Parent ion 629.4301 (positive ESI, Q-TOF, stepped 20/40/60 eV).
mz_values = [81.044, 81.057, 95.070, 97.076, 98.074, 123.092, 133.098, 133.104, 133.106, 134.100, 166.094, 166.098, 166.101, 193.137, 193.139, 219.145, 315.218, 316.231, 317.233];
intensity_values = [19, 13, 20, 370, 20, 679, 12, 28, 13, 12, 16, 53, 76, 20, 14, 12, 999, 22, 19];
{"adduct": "[2M+H]+", "neutral_mass": "314.2107", "formula": "C18H26N4O", "fragments": "123.092 C7H11N2+, 97.076 C5H9N2+", "smiles": "Cc1cc(C)cc(C(C)NC(=O)NC(C)c2cn(C)nc2C)c1"}
